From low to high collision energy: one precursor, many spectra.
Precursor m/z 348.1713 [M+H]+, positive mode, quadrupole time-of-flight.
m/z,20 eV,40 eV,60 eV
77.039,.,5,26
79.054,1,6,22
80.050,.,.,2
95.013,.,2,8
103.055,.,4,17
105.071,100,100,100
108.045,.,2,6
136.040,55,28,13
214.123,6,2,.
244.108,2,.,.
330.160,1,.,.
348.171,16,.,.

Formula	C21H21N3O2
Smiles	Cc1ccccc1CNc1ccccc1NC(=O)c1ccc(=O)n(C)c1
Name	1-methyl-N-(2-{[(2-methylphenyl)methyl]amino}phenyl)-6-oxo-1,6-dihydropyridine-3-carboxamide
